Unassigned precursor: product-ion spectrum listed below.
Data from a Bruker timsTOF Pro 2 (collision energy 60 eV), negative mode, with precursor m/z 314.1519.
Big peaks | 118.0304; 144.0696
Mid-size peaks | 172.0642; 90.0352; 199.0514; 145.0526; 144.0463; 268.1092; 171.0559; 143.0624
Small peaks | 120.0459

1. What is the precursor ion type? [M-H]-
2. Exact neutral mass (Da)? 315.1583
3. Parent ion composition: C17H20N3O3-
4. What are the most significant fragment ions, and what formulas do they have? 172.0642 C10H8N2O-; 144.0696 C9H8N2-; 90.0352 C6H4N-
5. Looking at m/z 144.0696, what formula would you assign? C9H8N2-
6. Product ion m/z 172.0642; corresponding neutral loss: C7H12NO2
7. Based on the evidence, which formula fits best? C17H21N3O3
8. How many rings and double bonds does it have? 9
9. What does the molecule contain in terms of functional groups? amide; alcohol; methoxy; benzene ring; pyrrolidine; imidazole
10. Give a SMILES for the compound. COc1cccc(-c2nc(C(=O)N3CCC(CO)C3)c(C)[nH]2)c1
